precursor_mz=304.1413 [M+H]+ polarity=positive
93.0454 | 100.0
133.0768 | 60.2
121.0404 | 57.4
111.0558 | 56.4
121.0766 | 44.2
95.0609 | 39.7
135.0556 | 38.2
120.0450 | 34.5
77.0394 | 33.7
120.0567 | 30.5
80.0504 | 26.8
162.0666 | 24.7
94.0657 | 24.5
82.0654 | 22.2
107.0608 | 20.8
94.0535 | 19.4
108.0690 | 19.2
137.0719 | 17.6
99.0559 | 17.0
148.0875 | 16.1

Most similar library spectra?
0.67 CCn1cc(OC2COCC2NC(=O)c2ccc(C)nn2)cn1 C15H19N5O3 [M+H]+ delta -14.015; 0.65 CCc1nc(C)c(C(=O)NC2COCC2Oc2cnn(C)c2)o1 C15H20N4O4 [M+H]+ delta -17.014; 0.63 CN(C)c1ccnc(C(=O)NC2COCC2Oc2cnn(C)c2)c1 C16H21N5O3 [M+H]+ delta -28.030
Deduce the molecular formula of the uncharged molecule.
C14H17N5O3
Determine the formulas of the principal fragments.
133.0768 C8H9N2+; 121.0766 C7H9N2+; 121.0404 C6H5N2O+; 111.0558 C5H7N2O+; 93.0454 C5H5N2+
Q: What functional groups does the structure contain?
amide, pyrazole
Proposed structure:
Cc1ccc(C(=O)NC2COCC2Oc2cnn(C)c2)nn1
Which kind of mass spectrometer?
Bruker timsTOF Pro 2
CE:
60 eV
Collision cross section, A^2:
168.3
